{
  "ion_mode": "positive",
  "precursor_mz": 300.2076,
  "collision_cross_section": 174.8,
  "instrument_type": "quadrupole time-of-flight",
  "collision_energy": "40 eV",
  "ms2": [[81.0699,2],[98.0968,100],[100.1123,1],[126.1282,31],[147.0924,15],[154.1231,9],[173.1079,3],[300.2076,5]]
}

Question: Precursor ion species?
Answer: [M+H]+
Question: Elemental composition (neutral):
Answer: C18H25N3O
Question: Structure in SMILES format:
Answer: Cc1cc2ncn(C(C)C(=O)N3CCCCCC3)c2cc1C
